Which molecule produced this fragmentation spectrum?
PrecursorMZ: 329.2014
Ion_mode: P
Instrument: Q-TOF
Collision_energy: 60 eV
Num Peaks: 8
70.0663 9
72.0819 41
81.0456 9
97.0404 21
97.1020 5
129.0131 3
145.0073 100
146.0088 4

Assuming [M+H]+, what neutral mass results? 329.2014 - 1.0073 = 328.1941 Da.
formula_candidates=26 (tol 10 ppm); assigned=C15H28N4O2S; error=+2.5 ppm; rdbe=4
Assign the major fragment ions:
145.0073 C4H5N2O2S+, loss of C11H24N2
97.1020 C7H13+, loss of C8H16N4O2S
81.0456 C4H5N2+, loss of C11H24N2O2S
72.0819 C4H10N+, loss of C11H19N3O2S
70.0663 C4H8N+, loss of C11H21N3O2S
Assign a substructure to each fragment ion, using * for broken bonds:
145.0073 *S(=O)(=O)c1cnn(C)c1
97.1020 *CC1CCCCC1
81.0456 *c1cnn(C)c1
72.0819 *CCN(C)C
Top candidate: N-(cyclohexylmethyl)-N-[2-(dimethylamino)ethyl]-1-methyl-1H-pyrazole-4-sulfonamide, C15H28N4O2S, SMILES CN(C)CCN(CC1CCCCC1)S(=O)(=O)c1cnn(C)c1
